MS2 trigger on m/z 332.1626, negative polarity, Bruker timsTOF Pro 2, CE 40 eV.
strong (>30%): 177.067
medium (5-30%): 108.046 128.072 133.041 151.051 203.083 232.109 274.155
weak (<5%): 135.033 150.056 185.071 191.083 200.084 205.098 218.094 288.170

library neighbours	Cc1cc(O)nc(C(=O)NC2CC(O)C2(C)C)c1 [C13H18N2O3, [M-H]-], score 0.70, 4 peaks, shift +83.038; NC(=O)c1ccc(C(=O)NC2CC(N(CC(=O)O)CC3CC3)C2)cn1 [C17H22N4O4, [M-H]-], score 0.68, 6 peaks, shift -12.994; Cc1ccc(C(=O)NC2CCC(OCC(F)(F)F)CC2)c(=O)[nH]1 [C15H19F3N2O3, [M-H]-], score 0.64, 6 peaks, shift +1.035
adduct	[M-H]-
candidate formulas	C14H24FN3O5 (-0.4 ppm), C17H23N3O4 (+3.1 ppm), C15H25F2N3OS (+3.7 ppm); 33 CHNOPSFCl formulas within 10 ppm
formula	C17H23N3O4
fragments	274.155 C15H20N3O2-, 232.109 C12H14N3O2-, 203.083 C11H11N2O2-, 177.067 C9H9N2O2-, 151.051 C7H7N2O2-, 133.041 C7H5N2O-, 128.072 C6H10NO2-, 108.046 C6H6NO-
smiles	Cc1ccc(C(=O)NC2CC(N(CC(=O)O)CC3CC3)C2)c(=O)[nH]1
